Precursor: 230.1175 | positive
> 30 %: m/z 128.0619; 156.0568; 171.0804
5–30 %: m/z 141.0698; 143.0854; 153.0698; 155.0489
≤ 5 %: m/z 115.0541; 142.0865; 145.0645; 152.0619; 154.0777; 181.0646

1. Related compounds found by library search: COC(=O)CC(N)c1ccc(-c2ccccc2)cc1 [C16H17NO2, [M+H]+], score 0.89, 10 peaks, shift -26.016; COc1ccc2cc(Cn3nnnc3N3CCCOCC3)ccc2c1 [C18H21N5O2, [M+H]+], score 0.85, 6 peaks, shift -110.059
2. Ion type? [M+H]+
3. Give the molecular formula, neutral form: C14H15NO2
4. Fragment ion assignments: 171.0804 C12H11O+; 153.0698 C12H9+; 143.0854 C11H11+; 141.0698 C11H9+; 128.0619 C10H8+
5. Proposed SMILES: COC(=O)CC(N)c1cccc2ccccc12
6. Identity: Methyl (3R)-3-amino-3-(naphthalen-1-yl)propanoate
7. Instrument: Orbitrap ID-X
8. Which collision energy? NCE 60
